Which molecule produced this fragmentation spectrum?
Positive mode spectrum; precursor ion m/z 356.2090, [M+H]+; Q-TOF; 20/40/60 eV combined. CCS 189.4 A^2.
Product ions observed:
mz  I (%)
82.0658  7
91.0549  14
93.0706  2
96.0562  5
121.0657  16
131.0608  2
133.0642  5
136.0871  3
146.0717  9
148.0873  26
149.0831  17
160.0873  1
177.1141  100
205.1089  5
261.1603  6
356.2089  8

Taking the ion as [M+H]+, the neutral mass is 356.2090 - 1.0073 = 355.2017 Da.
Formula: C19H25N5O2, +2.5 ppm, RDBE 10 (one of 32 candidates at 10 ppm).
Going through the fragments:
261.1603 C15H21N2O2+, loss of C4H5N3
205.1089 C10H13N4O+, loss of C9H13NO
177.1141 C9H13N4+, loss of C10H13NO2
149.0831 C7H9N4+, loss of C12H17NO2
148.0873 C8H10N3+, loss of C11H16N2O2
146.0717 C8H8N3+, loss of C11H18N2O2
121.0657 C8H9O+, loss of C11H17N5O
91.0549 C7H7+, loss of C12H19N5O2; benzyl/tropylium
82.0658 C5H8N+, loss of C14H18N4O2
Pretty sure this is COc1ccccc1CN(C)C(=O)CN1CCCC1c1ccc(N)nn1 - formula checks out as C19H25N5O2.
